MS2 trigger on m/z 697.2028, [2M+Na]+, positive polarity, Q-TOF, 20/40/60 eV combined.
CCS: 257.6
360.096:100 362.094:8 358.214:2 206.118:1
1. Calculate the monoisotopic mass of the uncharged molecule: 337.1060
2. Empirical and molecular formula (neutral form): C16H17F2N3OS
3. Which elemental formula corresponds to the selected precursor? C32H34F4N6NaO2S2+
